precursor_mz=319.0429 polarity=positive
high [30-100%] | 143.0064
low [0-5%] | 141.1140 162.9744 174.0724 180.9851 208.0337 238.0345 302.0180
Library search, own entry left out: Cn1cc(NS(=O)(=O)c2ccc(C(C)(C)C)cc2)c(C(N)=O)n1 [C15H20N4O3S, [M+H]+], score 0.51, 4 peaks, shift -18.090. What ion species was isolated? [M+H]+. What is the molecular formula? C11H12ClFN4O2S. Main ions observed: 143.0064 C7H5ClF+. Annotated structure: NS(=O)(=O)CCc1cn(Cc2ccc(F)c(Cl)c2)nn1. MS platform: Orbitrap ID-X. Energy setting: NCE 30.
